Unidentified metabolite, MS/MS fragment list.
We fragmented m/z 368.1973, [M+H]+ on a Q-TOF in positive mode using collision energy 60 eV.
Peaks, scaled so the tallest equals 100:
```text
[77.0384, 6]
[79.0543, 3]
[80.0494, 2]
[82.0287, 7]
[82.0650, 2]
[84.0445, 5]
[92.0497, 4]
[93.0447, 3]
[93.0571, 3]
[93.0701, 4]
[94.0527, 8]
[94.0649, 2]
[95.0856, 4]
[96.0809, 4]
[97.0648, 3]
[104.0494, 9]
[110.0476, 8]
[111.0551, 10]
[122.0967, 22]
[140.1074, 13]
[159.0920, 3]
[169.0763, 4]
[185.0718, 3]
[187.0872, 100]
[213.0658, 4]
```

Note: [M+H]+ assumed; M = 368.1973 - 1.0073 = 367.1900 Da.
49 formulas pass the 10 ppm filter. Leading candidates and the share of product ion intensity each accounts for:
C14H25N9OS -0.7 ppm, 100%
C21H25N3O3 +1.2 ppm, 100%
C15H26N7O2P +4.0 ppm, 100%
Coverage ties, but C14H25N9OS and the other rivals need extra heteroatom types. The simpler C21H25N3O3 is right (+1.2 ppm; RDBE 11).
Annotated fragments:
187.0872 C11H11N2O+, loss of C10H15NO2
140.1074 C8H14NO+, loss of C13H12N2O2
122.0967 C8H12N+, loss of C13H14N2O3
111.0551 C5H7N2O+, loss of C16H19NO2
110.0476 C5H6N2O+, loss of C16H20NO2
104.0494 C7H6N+, loss of C14H20N2O3
94.0527 C5H6N2+, loss of C16H20NO3
Explained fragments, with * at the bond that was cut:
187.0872 *Nc1cnccc1Oc1ccccc1
140.1074 *CC1CCN(C(C)=O)CC1
111.0551 *Nc1cnccc1O*
110.0476 *Nc1cnccc1O*
The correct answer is 3-(1-acetylpiperidin-4-yl)-N-(4-phenoxypyridin-3-yl)propanamide, C21H25N3O3, SMILES CC(=O)N1CCC(CCC(=O)Nc2cnccc2Oc2ccccc2)CC1.
